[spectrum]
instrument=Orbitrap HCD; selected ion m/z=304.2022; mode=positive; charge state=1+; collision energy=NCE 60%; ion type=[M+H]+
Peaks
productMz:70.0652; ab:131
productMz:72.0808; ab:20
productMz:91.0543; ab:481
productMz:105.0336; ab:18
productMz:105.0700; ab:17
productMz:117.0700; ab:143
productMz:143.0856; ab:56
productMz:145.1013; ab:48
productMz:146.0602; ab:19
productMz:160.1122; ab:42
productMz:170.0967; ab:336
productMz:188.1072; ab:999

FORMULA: C17H25N3O2
SMILES: CC(NC(=O)N1CCCC1Cc1ccccc1)C(=O)N(C)C
